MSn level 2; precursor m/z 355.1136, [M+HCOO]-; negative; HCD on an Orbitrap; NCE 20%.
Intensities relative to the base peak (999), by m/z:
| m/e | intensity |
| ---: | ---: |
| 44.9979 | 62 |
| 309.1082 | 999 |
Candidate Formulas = C13H13F3N6 (+0.1 ppm), C23H15F (-1.2 ppm), C10H14F4N6O (-3.6 ppm), C10H20ClFN6S (+3.6 ppm), C20H16F2O (-4.9 ppm); 19 CHNOPSFCl formulas within 5 ppm
Formula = C13H13F3N6
Precursor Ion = C14H14F3N6O2-
Neutral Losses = CH2O2 (formic acid from the adduct) to 309.1082
Groups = pyrazole, trifluoromethyl
Smiles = Cn1cc(CCNc2nccn3nc(C(F)(F)F)cc23)cn1
